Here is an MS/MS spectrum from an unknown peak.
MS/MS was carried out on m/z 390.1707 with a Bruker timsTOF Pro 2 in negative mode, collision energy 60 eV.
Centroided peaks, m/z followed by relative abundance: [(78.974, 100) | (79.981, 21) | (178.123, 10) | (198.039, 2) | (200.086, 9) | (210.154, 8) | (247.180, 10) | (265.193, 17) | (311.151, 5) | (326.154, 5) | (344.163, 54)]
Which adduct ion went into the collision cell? [M+HCOO]-
What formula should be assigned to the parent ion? C16H28N3O6S-
Major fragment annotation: 344.163 C15H26N3O4S-; 79.981 H2NO2S-; 78.974 HNO2S-
Can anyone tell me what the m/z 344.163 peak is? C15H26N3O4S-
Provide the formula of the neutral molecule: C15H27N3O4S
IHD? 4
Which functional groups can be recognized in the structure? amide, sulfonamide, piperidine, pyrrolidine
Any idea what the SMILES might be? CC1N(C(=O)C2CCN(S(N)(=O)=O)CC2)CCC12CCOCC2
